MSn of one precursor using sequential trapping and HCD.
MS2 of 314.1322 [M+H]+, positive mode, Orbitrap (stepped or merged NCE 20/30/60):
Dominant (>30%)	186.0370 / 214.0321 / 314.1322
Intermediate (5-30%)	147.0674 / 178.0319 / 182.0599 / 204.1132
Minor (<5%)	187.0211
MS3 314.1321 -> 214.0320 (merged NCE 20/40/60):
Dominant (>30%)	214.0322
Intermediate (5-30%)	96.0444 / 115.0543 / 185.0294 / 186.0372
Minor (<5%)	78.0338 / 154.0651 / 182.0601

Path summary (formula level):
C17H20N3OS+ -(C5H12N2)-> C12H8NOS+
Neutral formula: C17H19N3OS. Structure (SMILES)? c1cccc(Sc2ncccc2C(=O)N2CCN(C)CC2)c1.
